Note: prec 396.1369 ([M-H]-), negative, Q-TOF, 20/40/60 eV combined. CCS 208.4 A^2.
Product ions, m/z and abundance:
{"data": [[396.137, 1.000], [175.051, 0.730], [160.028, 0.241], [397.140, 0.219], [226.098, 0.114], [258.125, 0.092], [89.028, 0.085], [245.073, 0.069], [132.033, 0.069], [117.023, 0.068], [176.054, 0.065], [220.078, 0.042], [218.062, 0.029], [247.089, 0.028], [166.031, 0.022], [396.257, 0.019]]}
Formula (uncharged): C21H20FN3O4. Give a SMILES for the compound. COc1ccccc1-c1nc(C2CCN(C(=O)c3ccc(O)cc3F)CC2)no1.
